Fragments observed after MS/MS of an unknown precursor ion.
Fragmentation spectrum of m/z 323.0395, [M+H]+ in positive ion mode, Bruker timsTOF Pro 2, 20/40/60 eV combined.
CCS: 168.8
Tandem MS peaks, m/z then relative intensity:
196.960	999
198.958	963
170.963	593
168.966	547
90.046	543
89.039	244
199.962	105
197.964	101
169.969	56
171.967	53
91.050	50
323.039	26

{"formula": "C14H15BrN2O2", "smiles": "Cc1ccc(Br)cc1C(=O)N(C)c1c(C)noc1C"}
